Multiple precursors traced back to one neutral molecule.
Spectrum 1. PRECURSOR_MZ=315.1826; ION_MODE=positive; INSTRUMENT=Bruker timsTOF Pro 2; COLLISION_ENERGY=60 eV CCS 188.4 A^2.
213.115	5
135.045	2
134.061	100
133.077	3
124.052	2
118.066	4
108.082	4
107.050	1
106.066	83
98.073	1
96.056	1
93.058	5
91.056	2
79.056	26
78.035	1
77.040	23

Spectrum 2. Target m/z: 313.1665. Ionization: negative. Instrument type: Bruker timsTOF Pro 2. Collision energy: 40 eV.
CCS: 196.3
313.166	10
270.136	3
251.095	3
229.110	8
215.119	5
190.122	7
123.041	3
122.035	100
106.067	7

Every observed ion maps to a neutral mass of 314.1753 from 315.1826 as [M+H]+, 314.1738 from 313.1665 as [M-H]-.
Composition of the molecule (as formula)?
C17H22N4O2
Key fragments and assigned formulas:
from the [M-H]- precursor, 229.110 C12H13N4O-, 215.119 C13H15N2O-, 190.122 C12H16NO-, 122.035 C5H4N3O-, 106.067 C7H8N-
What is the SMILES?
Cc1cc(NC(=O)c2ccc(NC(=O)CC(C)C)c(C)c2)[nH]n1
